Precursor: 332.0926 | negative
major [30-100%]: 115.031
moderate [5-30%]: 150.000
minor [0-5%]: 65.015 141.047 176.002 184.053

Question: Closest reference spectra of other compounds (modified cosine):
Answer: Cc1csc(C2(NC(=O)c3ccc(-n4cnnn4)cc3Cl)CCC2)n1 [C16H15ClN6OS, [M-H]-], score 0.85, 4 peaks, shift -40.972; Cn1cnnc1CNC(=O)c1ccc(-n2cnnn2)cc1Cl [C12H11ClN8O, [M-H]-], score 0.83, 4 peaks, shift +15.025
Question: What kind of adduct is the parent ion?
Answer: [M-H]-
Question: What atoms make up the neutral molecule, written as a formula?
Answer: C15H16ClN5O2
Question: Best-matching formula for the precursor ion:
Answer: C15H15ClN5O2-
Question: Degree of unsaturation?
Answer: 10
Question: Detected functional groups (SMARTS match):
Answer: amide; benzene ring; aryl chloride
Question: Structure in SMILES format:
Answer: CC1(C)OCC2CC21NC(=O)c1ccc(-n2cnnn2)cc1Cl
Question: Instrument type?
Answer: Bruker timsTOF Pro 2
Question: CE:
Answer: 60 eV
Question: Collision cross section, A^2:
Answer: 178.8
